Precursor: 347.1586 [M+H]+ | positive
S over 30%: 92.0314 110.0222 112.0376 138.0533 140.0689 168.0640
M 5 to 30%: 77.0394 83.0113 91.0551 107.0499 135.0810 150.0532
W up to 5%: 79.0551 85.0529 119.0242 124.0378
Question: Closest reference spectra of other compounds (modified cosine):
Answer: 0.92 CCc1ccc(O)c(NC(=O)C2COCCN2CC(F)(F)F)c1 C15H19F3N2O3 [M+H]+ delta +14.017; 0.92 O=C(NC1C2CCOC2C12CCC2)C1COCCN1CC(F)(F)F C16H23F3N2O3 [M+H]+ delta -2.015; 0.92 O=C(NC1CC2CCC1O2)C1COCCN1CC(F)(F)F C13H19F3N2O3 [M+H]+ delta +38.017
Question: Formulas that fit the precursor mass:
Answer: C14H26F3O4P (-2.2 ppm), C16H21F3N2O3 (+2.6 ppm), C19H26N2S2 (-7.0 ppm); 67 CHNOPSFCl formulas within 10 ppm
Question: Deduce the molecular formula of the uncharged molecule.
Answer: C16H21F3N2O3
Question: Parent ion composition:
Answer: C16H22F3N2O3+
Question: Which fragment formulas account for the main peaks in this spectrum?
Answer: 168.0640 C6H9F3NO+, 150.0532 C6H7F3N+, 140.0689 C5H9F3N+, 138.0533 C5H7F3N+, 112.0376 C3H5F3N+, 110.0222 C3H3F3N+, 92.0314 C3H4F2N+, 83.0113 C2H2F3+
Question: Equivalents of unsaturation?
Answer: 6
Question: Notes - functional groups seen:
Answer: amide, tertiary amine, benzene ring, morpholine, trifluoromethyl
Question: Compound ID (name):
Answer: N-[(3-ethoxyphenyl)methyl]-4-(2,2,2-trifluoroethyl)morpholine-3-carboxamide
Question: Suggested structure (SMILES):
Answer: CCOc1cccc(CNC(=O)C2COCCN2CC(F)(F)F)c1
Question: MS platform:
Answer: Bruker timsTOF Pro 2
Question: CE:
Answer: 60 eV
Question: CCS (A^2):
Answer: 180.0
